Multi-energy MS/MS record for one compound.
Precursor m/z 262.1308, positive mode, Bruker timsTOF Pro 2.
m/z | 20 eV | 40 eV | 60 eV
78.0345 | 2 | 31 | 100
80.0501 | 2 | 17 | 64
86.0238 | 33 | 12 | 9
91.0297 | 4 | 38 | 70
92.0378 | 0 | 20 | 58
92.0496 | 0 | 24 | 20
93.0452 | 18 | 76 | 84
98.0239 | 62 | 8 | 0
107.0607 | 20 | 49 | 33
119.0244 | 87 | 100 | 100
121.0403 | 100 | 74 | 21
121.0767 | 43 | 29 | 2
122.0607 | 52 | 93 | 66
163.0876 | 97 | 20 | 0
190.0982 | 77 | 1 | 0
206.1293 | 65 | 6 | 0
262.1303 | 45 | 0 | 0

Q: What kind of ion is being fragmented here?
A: [M+H]+
Q: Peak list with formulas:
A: 122.0607 C7H8NO+, 98.0239 C4H4NO2+, 92.0496 C6H6N+, 86.0238 C3H4NO2+, 80.0501 C5H6N+, 78.0345 C5H4N+
Q: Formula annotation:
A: C12H15N5O2
Q: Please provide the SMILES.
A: CCC1CN(C(=O)c2ccc3nnnn3c2)CCO1
Q: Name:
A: 2-ethyl-4-{[1,2,3,4]tetrazolo[1,5-a]pyridine-6-carbonyl}morpholine
